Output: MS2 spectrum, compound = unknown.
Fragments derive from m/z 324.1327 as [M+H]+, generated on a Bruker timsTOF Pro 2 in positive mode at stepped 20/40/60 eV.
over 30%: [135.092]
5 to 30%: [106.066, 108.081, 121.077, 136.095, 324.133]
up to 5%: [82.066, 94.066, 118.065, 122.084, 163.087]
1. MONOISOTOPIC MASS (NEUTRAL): 323.1245
2. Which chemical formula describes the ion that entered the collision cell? C16H17F3N3O+
3. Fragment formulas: 121.077 C7H9N2+; 108.081 C7H10N+; 106.066 C7H8N+; 94.066 C6H8N+; 82.066 C5H8N+
4. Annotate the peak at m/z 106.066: C7H8N+
5. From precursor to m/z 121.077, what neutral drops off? C9H8F3NO
6. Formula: C16H16F3N3O
7. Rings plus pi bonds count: 9
8. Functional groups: amide; tertiary amine; benzene ring; trifluoromethyl
9. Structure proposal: C1c2cccn2CCN1CC(=O)Nc1ccc(C(F)(F)F)cc1
